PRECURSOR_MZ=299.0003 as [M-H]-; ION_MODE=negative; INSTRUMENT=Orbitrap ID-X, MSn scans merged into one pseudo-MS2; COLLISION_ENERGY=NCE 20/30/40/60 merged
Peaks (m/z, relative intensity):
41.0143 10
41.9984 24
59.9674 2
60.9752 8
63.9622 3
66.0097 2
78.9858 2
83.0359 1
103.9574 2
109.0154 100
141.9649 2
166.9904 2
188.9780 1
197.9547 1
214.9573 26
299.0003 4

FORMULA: C10H9ClN4O3S
SMILES: O=C(CS(=O)(=O)c1ccc(Cl)cc1)Nc1ncn[nH]1
